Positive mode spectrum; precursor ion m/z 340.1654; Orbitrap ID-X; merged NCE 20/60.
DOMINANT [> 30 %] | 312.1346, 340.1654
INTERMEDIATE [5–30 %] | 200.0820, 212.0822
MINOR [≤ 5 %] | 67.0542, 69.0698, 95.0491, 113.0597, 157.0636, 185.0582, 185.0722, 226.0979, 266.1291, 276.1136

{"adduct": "[M+H]+", "neutral_mass": "339.1583", "precursor_ion": "C19H22N3O3+", "fragments": "312.1346 C17H18N3O3+, 212.0822 C12H10N3O+, 200.0820 C11H10N3O+, 69.0698 C5H9+, 67.0542 C5H7+", "neutral_losses": "C2H4 (ethylene) to 312.1346", "formula": "C19H21N3O3", "rdbe": "11", "groups": "ester; methoxy; aniline nitrogen; nitrile; benzene ring; pyridine; piperidine", "smiles": "N1(c2c(C#N)cnc3cc(OC)ccc23)CCC(C(=O)OCC)CC1"}
